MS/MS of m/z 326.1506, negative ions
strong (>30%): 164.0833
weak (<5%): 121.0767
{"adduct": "[M-H]-", "formula": "C18H21N3O3", "fragments": "164.0833 C8H10N3O-, 121.0767 C7H9N2-", "name": "2-methyl-2-phenyl-3-({4H,5H,6H,7H-pyrazolo[1,5-a]pyridin-3-yl}formamido)propanoic acid", "smiles": "CC(CNC(=O)c1cnn2c1CCCC2)(C(=O)O)c1ccccc1", "instrument": "Bruker timsTOF Pro 2", "collision_energy": "20/40/60 eV combined", "ccs": "265.9"}
